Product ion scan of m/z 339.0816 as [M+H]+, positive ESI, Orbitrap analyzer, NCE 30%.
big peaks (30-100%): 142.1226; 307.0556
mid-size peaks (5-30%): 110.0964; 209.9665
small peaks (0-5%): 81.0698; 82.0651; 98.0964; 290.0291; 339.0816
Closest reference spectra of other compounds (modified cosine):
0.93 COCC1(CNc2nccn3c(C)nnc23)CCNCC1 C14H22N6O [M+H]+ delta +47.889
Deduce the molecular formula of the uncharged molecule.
C14H19BrN4O
Fragmentation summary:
307.0556 C13H16BrN4+, 209.9665 C7H5BrN3+, 142.1226 C8H16NO+, 110.0964 C7H12N+
Can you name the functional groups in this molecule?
methoxy, secondary amine, nitrile, pyridine, piperidine, aryl bromide
Output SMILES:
COCC1(CNc2ncc(Br)cc2C#N)CCNCC1
